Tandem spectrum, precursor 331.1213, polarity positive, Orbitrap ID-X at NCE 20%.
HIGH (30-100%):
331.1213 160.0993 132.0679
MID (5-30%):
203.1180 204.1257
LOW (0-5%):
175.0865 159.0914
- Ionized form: [M+H]+
- What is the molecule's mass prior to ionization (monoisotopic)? 330.1135
- Possible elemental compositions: C18H19ClN2O2 (+1.6 ppm), C10H17F3N4O5 (-3.3 ppm), C12H20F2O8 (+4.2 ppm); 30 CHNOPSFCl formulas within 5 ppm
- Identify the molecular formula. C18H19ClN2O2
- Assign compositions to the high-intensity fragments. 204.1257 C12H16N2O+; 203.1180 C12H15N2O+; 175.0865 C10H11N2O+; 160.0993 C10H12N2+; 132.0679 C8H8N2+
- What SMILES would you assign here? CCOCCn1c(COc2ccc(Cl)cc2)nc2ccccc21
